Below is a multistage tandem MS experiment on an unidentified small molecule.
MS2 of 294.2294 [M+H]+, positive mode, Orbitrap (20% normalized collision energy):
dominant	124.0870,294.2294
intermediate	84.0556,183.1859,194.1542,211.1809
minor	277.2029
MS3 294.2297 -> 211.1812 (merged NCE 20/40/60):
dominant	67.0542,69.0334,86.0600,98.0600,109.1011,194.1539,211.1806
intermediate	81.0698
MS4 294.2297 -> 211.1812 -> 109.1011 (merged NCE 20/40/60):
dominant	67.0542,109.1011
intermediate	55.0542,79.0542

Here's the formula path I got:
C15H28N5O+ -(C3H5N3)-> C12H23N2O+ -(C4H10N2O)-> C8H13+
- Predicted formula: C15H27N5O
- Known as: 2-(3-amino-1H-pyrazol-1-yl)-2-methyl-N-{[(1r,4r)-4-(aminomethyl)cyclohexyl]methyl}propanamide
- Best-matching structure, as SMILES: CC(C)(C(=O)NCC1CCC(CN)CC1)n1ccc(N)n1
